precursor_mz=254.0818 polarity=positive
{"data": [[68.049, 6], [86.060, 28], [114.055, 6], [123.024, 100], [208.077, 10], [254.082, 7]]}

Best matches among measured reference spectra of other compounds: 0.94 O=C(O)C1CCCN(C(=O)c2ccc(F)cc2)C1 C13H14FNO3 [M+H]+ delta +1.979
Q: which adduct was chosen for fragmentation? [M+H]+
What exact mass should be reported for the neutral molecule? 253.0750
What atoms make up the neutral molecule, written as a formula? C12H12FNO4
Exercise: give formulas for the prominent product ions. 208.077 C11H11FNO2+; 123.024 C7H4FO+; 114.055 C5H8NO2+; 86.060 C4H8NO+; 68.049 C4H6N+
Give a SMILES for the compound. O=C(O)C1CC(O)CN1C(=O)c1ccc(F)cc1
MS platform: Orbitrap ID-X
CE: NCE 20
